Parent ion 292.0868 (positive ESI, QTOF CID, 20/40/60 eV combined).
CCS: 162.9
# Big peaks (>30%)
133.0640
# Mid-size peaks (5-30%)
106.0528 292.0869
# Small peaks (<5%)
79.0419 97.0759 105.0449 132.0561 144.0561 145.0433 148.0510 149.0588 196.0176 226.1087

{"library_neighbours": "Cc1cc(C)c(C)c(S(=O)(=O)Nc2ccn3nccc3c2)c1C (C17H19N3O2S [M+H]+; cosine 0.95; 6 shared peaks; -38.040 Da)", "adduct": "[M+H]+", "formula": "C12H13N5O2S", "groups": "aniline nitrogen, sulfonamide, benzene ring, imidazole", "smiles": "N(c1cccc2[nH]cnc12)S(=O)(=O)c1cn(CC)cn1"}
